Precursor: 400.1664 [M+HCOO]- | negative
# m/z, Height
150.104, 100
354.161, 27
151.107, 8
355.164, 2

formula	C15H25N5O3S
rdbe	6
smiles	C1CC(c2ncc[nH]2)CCN1C(=O)NCC1CCN(S(C)(=O)=O)C1
instrument	Bruker timsTOF Pro 2
collision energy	20 eV
ccs	190.3
